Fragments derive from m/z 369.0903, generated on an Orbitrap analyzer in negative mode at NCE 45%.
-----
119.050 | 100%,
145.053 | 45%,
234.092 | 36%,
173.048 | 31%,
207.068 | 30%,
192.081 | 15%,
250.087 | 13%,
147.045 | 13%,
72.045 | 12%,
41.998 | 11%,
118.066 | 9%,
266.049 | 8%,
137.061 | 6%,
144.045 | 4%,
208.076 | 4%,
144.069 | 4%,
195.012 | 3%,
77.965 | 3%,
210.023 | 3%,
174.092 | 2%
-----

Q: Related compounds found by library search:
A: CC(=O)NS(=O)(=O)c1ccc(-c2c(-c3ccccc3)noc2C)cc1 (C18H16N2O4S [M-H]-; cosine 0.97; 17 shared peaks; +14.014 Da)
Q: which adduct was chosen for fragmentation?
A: [M-H]-
Q: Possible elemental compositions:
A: C10H22Cl2F2N4O4 (-2.8 ppm), C19H18N2O4S (-3.1 ppm), C16H28Cl2OS2 (+4.6 ppm); 70 CHNOPSFCl formulas within 5 ppm
Q: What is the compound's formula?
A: C19H18N2O4S
Q: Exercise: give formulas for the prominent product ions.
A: 234.092 C16H12NO-; 192.081 C14H10N-; 145.053 C9H7NO-; 144.045 C9H6NO-; 118.066 C8H8N-; 72.045 C3H6NO-; 41.998 CNO-
Q: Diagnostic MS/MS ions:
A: 41.998 = cyanate
Q: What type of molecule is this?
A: Benzenoids > Benzene and substituted derivatives > Benzenesulfonamides
Q: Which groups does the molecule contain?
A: amide; sulfonamide; benzene ring
Q: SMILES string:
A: CCC(=O)NS(=O)(=O)c1ccc(-c2c(-c3ccccc3)noc2C)cc1
Q: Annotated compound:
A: Parecoxib
